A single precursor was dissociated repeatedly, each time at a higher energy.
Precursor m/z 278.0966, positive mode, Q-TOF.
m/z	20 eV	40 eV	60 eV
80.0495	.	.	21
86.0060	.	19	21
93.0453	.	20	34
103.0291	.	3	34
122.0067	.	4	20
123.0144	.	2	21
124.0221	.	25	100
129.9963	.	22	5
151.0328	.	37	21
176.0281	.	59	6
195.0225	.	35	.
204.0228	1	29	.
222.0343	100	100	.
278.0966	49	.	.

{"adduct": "[M+H]+", "formula": "C13H15N3O2S", "smiles": "O=C(O)c1cnc(C=Cc2cnn(C(C)(C)C)c2)s1"}
